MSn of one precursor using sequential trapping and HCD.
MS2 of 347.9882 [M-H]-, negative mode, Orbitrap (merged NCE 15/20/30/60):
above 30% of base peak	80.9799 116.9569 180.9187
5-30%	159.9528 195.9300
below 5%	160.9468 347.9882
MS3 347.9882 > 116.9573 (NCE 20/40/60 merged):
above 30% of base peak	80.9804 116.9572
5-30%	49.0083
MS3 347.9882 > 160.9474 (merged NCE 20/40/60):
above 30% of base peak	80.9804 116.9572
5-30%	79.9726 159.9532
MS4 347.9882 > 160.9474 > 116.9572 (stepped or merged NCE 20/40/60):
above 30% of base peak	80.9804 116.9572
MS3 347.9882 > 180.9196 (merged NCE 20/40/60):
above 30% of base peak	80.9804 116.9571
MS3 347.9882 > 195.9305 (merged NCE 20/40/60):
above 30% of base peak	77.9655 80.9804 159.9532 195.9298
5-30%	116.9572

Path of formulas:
C11H11ClN3O4S2- -(C7H9N3O4S)-> C4H2ClS-
C11H11ClN3O4S2- -(C7H9N3O2)-> C4H2ClO2S2-
C11H11ClN3O4S2- -(C7H8N2O2)-> C4H3ClNO2S2-
formula	C11H12ClN3O4S2
smiles	C(=O)(O)C(NS(=O)(=O)c1ccc(Cl)s1)c1cnn(C)c1C
